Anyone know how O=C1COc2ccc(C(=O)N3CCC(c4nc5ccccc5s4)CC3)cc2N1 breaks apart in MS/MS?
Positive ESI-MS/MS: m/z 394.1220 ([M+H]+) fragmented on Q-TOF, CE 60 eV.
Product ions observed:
65.039 = 2
77.039 = 5
78.034 = 9
92.050 = 21
93.034 = 3
105.034 = 9
106.029 = 38
120.045 = 10
146.024 = 5
148.040 = 90
176.034 = 100
